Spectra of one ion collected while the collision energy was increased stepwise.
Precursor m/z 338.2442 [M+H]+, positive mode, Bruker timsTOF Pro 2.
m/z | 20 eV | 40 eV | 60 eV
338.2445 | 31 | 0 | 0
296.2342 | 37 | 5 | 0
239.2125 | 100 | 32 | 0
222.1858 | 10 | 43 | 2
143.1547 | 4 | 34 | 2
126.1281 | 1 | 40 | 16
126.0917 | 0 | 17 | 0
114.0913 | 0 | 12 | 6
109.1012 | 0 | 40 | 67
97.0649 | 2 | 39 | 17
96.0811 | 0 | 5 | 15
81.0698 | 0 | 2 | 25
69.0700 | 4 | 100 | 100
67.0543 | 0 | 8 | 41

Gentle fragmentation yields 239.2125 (C14H27N2O+) as the main ion, while stronger fragmentation makes 69.0700 (C5H9+) the main ion.
FRAGMENTS	296.2342 C16H30N3O2+, 239.2125 C14H27N2O+, 222.1858 C14H24NO+, 143.1547 C8H19N2+, 126.1281 C8H16N+, 126.0917 C7H12NO+, 114.0913 C6H12NO+, 109.1012 C8H13+
FORMULA	C18H31N3O3
SMILES	CC(=O)NCC(=O)NCC1CCC(CNC(=O)C2(C)CCC2)CC1
